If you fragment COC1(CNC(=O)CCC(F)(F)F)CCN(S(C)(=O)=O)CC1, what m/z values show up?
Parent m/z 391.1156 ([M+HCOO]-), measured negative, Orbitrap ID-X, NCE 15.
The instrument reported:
44.998 366
305.098 43 C12H18FN2O4S-
325.104 398 C12H19F2N2O4S-
345.110 999 C12H20F3N2O4S-
391.116 55
